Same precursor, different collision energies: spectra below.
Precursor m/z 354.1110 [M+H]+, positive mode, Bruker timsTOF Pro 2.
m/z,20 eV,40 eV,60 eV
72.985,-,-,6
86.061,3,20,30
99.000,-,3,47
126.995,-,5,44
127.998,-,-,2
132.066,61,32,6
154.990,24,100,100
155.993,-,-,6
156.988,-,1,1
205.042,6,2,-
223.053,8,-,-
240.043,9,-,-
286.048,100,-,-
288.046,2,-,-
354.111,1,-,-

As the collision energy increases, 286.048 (C12H13ClNO5+) gives way to 154.990 (C7H4ClO2+) as the dominant ion.
Question: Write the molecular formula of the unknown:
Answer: C17H20ClNO5
Question: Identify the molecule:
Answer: 4-[5-chloro-2-(cyclopentyloxy)benzoyl]morpholine-2-carboxylic acid
Question: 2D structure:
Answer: O=C(O)C1CN(C(=O)c2cc(Cl)ccc2OC2CCCC2)CCO1
